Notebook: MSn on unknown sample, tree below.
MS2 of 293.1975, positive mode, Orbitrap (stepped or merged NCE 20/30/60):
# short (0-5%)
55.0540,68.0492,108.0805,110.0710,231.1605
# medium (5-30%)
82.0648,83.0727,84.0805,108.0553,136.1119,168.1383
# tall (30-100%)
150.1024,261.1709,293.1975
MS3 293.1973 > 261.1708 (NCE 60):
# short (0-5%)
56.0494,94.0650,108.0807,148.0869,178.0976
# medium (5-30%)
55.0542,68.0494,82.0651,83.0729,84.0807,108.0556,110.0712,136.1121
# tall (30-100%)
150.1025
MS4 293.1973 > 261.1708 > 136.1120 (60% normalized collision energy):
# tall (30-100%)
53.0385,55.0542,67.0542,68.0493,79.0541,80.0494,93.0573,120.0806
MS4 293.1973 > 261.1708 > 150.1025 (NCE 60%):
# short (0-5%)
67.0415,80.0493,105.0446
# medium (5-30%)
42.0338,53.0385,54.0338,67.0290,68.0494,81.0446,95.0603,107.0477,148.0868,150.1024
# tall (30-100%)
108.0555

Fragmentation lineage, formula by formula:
C15H25N4O2+ -(CH4O)-> C14H21N4O+ -(C5H7N3O)-> C9H14N+
C15H25N4O2+ -(CH4O)-> C14H21N4O+ -(C6H9NO)-> C8H12N3+
Adduct: [M+H]+. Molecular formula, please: C15H24N4O2. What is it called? 3-methoxy-1'-(1-methyl-1H-pyrazol-4-yl)-[1,3'-bipiperidin]-2'-one. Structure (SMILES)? COC1CCCN(C2CCCN(c3cnn(C)c3)C2=O)C1.
